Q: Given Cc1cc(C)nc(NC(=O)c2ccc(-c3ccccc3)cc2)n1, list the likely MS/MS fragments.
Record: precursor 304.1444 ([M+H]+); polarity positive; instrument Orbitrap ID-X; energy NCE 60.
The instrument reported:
125.0713 13
152.0626 28
153.0704 92
169.0657 2
171.0813 7
181.0657 100
